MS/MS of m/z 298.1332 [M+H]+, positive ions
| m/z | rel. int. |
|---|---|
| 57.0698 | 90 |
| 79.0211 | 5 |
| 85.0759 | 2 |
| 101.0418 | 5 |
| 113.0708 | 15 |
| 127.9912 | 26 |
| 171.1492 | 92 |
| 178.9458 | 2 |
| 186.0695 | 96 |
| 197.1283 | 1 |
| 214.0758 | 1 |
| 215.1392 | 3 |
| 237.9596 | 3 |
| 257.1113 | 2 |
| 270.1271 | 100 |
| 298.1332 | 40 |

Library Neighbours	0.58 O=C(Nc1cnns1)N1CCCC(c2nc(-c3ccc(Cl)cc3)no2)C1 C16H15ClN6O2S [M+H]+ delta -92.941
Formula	C12H19N5O2S
Precursor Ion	C12H20N5O2S+
Name	4-(2,2-dimethylpropanoyl)-N-(1,2,3-thiadiazol-5-yl)piperazine-1-carboxamide
Smiles	CC(C)(C)C(=O)N1CCN(C(=O)Nc2cnns2)CC1
Instrument	Orbitrap ID-X
Collision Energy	NCE 15
